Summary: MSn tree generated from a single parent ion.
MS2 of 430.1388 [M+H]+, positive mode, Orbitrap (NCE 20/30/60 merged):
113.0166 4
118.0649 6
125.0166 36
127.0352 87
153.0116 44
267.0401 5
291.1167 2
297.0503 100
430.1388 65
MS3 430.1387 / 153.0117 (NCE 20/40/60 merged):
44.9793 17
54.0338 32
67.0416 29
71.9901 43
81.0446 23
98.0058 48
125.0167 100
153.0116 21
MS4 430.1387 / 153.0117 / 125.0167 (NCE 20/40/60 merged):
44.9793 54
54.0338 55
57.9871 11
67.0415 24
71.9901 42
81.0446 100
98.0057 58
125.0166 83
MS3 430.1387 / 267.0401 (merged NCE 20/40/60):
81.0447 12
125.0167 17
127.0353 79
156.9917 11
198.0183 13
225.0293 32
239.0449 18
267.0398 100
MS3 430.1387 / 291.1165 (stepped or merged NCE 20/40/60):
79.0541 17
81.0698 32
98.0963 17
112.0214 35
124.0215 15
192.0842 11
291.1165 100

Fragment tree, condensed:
C22H22F2N3O2S+, minus C16H17F2NO gives C6H5N2OS+, minus CO gives C5H5N2S+
C22H22F2N3O2S+, minus C10H13NO gives C12H9F2N2OS+
Formula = C22H21F2N3O2S
Smiles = c1ccc2c(c1)N(C(=O)CSc1ncc(CO)n1Cc1c(F)cccc1F)CCC2
